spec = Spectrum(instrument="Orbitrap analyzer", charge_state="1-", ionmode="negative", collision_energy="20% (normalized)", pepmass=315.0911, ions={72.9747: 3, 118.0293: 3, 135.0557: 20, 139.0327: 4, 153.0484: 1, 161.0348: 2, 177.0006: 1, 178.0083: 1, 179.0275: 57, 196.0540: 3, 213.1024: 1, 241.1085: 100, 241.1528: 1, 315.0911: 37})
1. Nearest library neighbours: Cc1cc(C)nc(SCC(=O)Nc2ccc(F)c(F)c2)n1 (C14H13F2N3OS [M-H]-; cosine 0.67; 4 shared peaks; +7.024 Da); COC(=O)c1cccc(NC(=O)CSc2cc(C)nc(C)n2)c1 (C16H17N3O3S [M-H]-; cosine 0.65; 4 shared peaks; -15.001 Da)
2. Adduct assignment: [M-H]-
3. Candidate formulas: C10H16F4N4OS (+0.9 ppm), C7H15ClF2N8O2 (+2.9 ppm), C15H16N4O2S (-3.2 ppm), C8H21N4O5PS (+4.3 ppm); 28 CHNOPSFCl formulas within 5 ppm
4. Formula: C15H16N4O2S
5. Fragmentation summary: 179.0275 C8H7N2OS-, 139.0327 C6H7N2S-, 135.0557 C7H7N2O-
6. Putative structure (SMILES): N(N=Cc1cccc(O)c1)C(=O)CSc1nc(C)cc(C)n1
